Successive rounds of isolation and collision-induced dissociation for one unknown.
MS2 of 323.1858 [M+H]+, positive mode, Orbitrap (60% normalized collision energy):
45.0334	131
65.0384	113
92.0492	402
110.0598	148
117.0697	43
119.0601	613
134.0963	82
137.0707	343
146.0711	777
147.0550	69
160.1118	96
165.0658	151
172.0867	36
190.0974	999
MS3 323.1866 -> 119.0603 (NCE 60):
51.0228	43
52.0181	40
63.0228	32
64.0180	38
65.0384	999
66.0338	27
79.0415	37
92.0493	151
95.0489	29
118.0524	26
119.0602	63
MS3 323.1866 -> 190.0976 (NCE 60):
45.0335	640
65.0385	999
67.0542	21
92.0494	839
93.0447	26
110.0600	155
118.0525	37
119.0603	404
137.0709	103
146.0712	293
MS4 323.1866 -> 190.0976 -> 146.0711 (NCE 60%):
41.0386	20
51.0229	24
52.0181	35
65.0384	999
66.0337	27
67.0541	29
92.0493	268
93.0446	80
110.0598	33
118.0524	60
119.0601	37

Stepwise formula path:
C19H23N4O+ -(C12H16N2O)-> C7H7N2+
C19H23N4O+ -(C9H11N)-> C10H12N3O+ -(C2H4O)-> C8H8N3+
Q: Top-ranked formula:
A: C19H22N4O
Q: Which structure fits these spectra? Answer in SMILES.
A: O=C(NCCN1CCc2ccccc2C1)c1cc(C2CC2)ncn1
